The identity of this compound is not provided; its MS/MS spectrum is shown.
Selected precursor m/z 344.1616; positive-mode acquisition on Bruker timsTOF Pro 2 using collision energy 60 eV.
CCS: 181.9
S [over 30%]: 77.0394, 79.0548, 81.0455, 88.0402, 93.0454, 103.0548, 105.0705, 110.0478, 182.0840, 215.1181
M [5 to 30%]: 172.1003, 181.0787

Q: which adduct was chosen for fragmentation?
[M+H]+
Top-ranked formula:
C18H21N3O4
Q: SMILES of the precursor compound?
COC(=O)NCCC(=O)Nc1cccnc1Oc1cccc(C)c1C
